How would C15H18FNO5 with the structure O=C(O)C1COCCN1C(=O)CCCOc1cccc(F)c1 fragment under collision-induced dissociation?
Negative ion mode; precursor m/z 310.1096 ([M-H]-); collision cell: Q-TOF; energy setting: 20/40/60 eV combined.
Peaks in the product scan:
mz: 310.1092 | y: 7 | ion: C15H17FNO5-,
mz: 130.0507 | y: 11 | ion: C5H8NO3-,
mz: 111.0247 | y: 100 | ion: C6H4FO-,
mz: 91.0179 | y: 6 | ion: C6H3O-
Collision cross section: 246.0
